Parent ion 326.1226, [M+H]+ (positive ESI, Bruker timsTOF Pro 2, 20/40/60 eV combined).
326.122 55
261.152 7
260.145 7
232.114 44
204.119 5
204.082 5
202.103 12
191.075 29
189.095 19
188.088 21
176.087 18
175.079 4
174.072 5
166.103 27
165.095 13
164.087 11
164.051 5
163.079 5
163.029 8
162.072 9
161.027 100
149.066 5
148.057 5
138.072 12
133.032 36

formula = C16H20FNO3S
rdbe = 7
smiles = Cc1ccc(F)c2c1N(C(=O)CC1CCS(=O)(=O)C1)CCC2
